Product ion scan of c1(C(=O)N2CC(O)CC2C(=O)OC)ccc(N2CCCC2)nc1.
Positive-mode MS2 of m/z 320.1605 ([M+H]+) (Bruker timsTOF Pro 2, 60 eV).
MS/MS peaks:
peak_list <- data.frame(mz = c(78.0333, 106.0524, 119.0606, 120.0679, 120.0811, 133.0399, 135.0558, 146.0835, 147.0917, 148.0996, 174.0667, 175.0868),
  intensity = c(34, 20, 33, 28, 24, 41, 18, 20, 72, 100, 22, 48))
Ion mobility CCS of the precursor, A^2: 180.5
